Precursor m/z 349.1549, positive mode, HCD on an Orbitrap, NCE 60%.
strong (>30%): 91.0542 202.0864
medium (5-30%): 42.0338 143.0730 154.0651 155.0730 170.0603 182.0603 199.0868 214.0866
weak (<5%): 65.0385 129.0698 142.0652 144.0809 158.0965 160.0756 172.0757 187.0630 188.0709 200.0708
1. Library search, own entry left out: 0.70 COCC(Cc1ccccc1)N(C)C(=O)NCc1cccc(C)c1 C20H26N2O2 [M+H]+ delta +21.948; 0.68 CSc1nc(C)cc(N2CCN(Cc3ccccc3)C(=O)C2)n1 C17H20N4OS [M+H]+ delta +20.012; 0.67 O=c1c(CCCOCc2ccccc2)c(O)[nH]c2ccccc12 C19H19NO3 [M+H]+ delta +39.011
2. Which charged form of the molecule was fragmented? [M+H]+
3. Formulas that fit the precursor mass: C21H20N2O3 (+0.7 ppm), C11H18F2N8O3 (+1.8 ppm), C19H25O4P (-4.1 ppm), C16H29ClN2S2 (+4.5 ppm), C20H25ClO3 (-4.6 ppm); 33 CHNOPSFCl formulas within 5 ppm
4. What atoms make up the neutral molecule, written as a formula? C21H20N2O3
5. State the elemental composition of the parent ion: C21H21N2O3+
6. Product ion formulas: 202.0864 C12H12NO2+; 199.0868 C12H11N2O+; 91.0542 C7H7+
7. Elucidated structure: COC(=O)c1ccc2[nH]c3c(c2c1)CCN(C(=O)Cc1ccccc1)C3
